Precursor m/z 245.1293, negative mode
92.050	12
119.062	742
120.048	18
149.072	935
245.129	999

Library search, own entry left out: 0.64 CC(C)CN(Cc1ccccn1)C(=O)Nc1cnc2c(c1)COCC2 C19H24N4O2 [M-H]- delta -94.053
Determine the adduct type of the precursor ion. [M-H]-
Mass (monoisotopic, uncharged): 246.1368
Formulas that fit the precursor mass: C14H18N2O2 (-1.0 ppm), C7H15FN8O (+5.2 ppm), C12H23O3P (-7.7 ppm), C12H17F3N2 (+8.9 ppm); 10 CHNOPSFCl formulas within 10 ppm
Assigned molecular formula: C14H18N2O2
Report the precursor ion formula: C14H17N2O2-
Report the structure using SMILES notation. CC1(C)CC1C(=O)Nc1cnc2c(c1)COCC2
Give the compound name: (1S)-2,2-dimethyl-N-{5H,7H,8H-pyrano[4,3-b]pyridin-3-yl}cyclopropane-1-carboxamide
Instrument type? Bruker timsTOF Pro 2
Collision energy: 20/40/60 eV combined
CCS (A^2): 164.6
